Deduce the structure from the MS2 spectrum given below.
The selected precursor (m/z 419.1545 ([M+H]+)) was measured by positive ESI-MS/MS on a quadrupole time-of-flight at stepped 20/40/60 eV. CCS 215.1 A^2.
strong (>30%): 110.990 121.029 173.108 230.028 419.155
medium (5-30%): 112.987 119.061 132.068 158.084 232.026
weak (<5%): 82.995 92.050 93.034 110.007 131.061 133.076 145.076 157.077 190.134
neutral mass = 418.1463
fragments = 230.028 C12H8NO2S+, 173.108 C11H13N2+, 158.084 C10H10N2+, 119.061 C7H7N2+, 110.990 C5H3OS+
formula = C23H22N4O2S
rdbe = 15
smiles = CC(C)C(NC(=O)c1ccc(NC(=O)c2cccs2)cc1)c1nc2ccccc2[nH]1
